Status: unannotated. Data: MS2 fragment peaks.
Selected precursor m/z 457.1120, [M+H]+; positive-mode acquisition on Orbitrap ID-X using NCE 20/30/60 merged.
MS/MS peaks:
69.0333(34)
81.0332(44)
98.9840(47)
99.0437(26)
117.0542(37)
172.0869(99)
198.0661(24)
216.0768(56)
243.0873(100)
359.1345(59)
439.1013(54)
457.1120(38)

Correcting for [M+H]+, the parent compound comes out at 457.1120 - 1.0073 = 456.1047 Da.
191 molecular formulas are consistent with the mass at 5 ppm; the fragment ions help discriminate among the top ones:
C18H21ClN4O8 -0.1 ppm, 81%
C13H17F4N8O4P +0.2 ppm, 89%
C14H17ClF4N8O3 -0.2 ppm, 77%
C17H21N4O9P +0.2 ppm, 89%
C18H20F4O9 +0.8 ppm, 71%
Rather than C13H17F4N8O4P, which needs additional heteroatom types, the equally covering C17H21N4O9P is selected (+0.2 ppm, RDBE 10).
Explaining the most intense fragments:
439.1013 C17H20N4O8P+, loss of water (H2O)
359.1345 C17H19N4O5+, loss of phosphoric acid (H3O4P)
243.0873 C12H11N4O2+, loss of C5H11O7P
117.0542 C5H9O3+, loss of C12H13N4O6P
99.0437 C5H7O2+, loss of C12H15N4O7P
98.9840 H4O4P+, loss of C17H18N4O5
81.0332 C5H5O+, loss of C12H17N4O8P
69.0333 C4H5O+, loss of C13H17N4O8P
Bond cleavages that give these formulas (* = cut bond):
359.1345 *CC(O)C(O)C(O)Cn1c2nc(=O)[nH]c(=O)c-2nc2cc(C)c(C)cc21
243.0873 *n1c2nc(=O)[nH]c(=O)c-2nc2cc(C)c(C)cc21
117.0542 *CC(O)C(O)C(O)C*
98.9840 *OP(=O)(O)O
The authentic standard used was flavin mononucleotide, C17H21N4O9P, SMILES Cc1cc2nc3c(=O)[nH]c(=O)nc-3n(CC(O)C(O)C(O)COP(=O)(O)O)c2cc1C.
NP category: Alkaloids > Pseudoalkaloids > pteridine alkaloids
What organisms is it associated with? Homo sapiens
